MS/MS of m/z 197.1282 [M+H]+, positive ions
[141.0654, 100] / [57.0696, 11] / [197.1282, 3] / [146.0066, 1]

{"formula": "C10H16N2O2", "fragments": "141.0654 C6H9N2O2+; 57.0696 C4H9+", "diagnostic_ions": "57.0696 = butyl cation", "smiles": "CCc1c(C(=O)O)cnn1C(C)(C)C", "name": "1-tert-butyl-5-ethyl-1H-pyrazole-4-carboxylic acid", "instrument": "Orbitrap ID-X", "collision_energy": "NCE 15%"}
